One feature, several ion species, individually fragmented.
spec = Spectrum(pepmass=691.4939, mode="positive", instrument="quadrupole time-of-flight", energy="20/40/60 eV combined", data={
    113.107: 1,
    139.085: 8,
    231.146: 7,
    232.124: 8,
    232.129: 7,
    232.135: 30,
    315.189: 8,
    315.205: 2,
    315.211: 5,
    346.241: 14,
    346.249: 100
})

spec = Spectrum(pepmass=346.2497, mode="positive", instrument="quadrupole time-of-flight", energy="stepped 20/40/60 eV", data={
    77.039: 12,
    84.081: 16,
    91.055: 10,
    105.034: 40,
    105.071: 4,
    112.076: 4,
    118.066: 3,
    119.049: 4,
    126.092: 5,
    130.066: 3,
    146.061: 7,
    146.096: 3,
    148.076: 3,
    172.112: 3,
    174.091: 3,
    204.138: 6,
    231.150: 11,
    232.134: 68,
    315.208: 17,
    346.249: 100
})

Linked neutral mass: 345.2433 from 691.4939 as [2M+H]+; 345.2424 from 346.2497 as [M+H]+
- Chemical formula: C20H31N3O2
- Formula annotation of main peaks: from the [2M+H]+ precursor, 346.249 C20H32N3O2+, 232.135 C14H18NO2+, 139.085 C7H11N2O+
- Inferred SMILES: C(c1ccc(C(=O)N2CCCC(NC)C2)cc1)N1CC(C)OC(C)C1
